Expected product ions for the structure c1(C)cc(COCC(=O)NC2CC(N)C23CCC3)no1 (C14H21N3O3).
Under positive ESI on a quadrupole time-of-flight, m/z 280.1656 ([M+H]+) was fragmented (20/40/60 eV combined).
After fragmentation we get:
* 77.039 / 161 C6H5+
* 82.065 / 65 C5H8N+
* 91.054 / 139 C7H7+
* 93.070 / 89 C7H9+
* 94.065 / 22 C6H8N+
* 96.045 / 946 C5H6NO+
* 110.097 / 102 C7H12N+
* 126.055 / 999 C6H8NO2+
* 154.050 / 609 C7H8NO3+
* 262.154 / 131 C14H20N3O2+
* 263.139 / 41 C14H19N2O3+
* 280.166 / 978 C14H22N3O3+
Ion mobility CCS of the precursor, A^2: 166.4
